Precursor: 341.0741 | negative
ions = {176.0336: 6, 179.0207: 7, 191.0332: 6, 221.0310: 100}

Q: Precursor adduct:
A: [M-H]-
Q: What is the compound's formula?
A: C12H14N4O8
Q: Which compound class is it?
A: Organoheterocyclic compounds > Benzoxadiazoles
Q: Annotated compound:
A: 2-NBDG
Q: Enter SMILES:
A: O=CC(Nc1ccc([N+](=O)[O-])c2nonc12)C(O)C(O)C(O)CO
Q: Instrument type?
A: Orbitrap ID-X
Q: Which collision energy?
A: NCE 20%
